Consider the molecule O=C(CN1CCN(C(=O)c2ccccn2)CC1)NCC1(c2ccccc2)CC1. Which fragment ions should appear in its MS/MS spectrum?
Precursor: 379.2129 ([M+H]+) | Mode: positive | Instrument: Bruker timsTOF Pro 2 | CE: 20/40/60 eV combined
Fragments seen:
High [>30%]: 98.0844 / 149.0713 / 204.1136 / 379.2139
Mid [5-30%]: 78.0344 / 97.0767 / 105.0453 / 106.0292 / 175.0871
CCS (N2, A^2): 194.8
